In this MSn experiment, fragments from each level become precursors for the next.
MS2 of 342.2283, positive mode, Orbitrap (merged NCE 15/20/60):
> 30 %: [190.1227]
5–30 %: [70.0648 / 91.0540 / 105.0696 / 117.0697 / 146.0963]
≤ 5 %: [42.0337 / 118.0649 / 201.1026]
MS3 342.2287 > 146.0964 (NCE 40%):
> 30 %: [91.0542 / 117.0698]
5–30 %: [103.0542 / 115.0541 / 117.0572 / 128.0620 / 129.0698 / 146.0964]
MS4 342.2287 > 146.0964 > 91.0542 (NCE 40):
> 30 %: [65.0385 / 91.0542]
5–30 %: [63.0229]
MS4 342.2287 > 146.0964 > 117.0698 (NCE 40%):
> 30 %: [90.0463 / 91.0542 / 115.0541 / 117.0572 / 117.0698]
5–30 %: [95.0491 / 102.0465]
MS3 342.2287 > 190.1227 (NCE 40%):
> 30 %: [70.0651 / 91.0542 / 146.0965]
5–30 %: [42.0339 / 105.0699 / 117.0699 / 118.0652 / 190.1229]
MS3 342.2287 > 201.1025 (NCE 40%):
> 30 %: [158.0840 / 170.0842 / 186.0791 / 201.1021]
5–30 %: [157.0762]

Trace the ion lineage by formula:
C19H28N5O+ -(C9H16N4O)-> C10H12N+ -(C3H5N)-> C7H7+
C19H28N5O+ -(C9H16N4O)-> C10H12N+ -(CH3N)-> C9H9+
C19H28N5O+ -(C7H12N4)-> C12H16NO+
{"adduct": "[M+H]+", "formula": "C19H27N5O", "smiles": "CC(c1nnnn1C1CCCCC1)N1CCOC(c2ccccc2)C1", "name": "4-[1-(1-cyclohexyl-1H-1,2,3,4-tetrazol-5-yl)ethyl]-2-phenylmorpholine"}
